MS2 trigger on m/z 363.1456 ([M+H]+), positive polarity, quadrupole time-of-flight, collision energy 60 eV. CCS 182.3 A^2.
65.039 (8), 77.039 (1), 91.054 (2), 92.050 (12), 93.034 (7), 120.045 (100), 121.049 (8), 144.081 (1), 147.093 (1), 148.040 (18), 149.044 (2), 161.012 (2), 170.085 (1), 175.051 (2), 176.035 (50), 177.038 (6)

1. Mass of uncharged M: 362.1379
2. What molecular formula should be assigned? C20H18N4O3
3. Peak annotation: 176.035 C9H6NO3+; 148.040 C8H6NO2+; 120.045 C7H6NO+; 92.050 C6H6N+
4. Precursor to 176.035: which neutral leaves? C11H13N3
5. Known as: 3-methyl-N-[3-methyl-1-(2-methylphenyl)-1H-pyrazol-5-yl]-2-oxo-2,3-dihydro-1,3-benzoxazole-7-carboxamide
6. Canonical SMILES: c1ccc(C)c(-n2nc(C)cc2NC(=O)c2cccc3c2oc(=O)n3C)c1
